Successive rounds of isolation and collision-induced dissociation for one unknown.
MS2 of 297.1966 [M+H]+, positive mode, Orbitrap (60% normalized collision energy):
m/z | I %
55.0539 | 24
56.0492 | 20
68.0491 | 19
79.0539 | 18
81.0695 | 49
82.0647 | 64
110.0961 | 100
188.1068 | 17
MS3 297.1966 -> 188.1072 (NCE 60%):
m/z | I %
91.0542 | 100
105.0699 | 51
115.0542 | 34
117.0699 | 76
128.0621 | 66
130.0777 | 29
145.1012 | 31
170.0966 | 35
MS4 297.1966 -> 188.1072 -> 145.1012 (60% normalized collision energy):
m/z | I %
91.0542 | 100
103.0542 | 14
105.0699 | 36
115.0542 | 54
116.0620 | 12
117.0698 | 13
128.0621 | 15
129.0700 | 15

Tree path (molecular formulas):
C19H25N2O+ -(C7H11N)-> C12H14NO+ -(CHNO)-> C11H13+
Formula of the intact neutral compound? C19H24N2O. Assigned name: Palonosetron. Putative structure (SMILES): O=C1c2cccc3c2C(CCC3)CN1C1CN2CCC1CC2.
